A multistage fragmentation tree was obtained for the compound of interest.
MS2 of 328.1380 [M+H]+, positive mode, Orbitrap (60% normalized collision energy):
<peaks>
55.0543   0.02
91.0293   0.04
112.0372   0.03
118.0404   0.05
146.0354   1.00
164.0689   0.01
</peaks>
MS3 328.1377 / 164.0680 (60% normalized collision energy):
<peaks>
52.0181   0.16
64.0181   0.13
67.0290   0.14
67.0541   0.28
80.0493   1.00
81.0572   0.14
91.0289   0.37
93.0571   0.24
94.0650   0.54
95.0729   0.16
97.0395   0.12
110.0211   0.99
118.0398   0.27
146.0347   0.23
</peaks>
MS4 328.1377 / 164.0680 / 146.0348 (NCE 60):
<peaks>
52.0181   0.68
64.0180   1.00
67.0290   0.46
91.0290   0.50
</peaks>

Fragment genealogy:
C14H17F3N5O+, minus C7H8N4O gives C7H9F3N+, minus H4N gives C7H5F3+
1. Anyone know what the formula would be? C14H16F3N5O
2. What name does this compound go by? N-[1-(2,2,2-trifluoroethyl)piperidin-4-yl]pyrazolo[1,5-a]pyrazine-3-carboxamide
3. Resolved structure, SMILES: O=C(NC1CCN(CC(F)(F)F)CC1)c1cnn2ccncc12
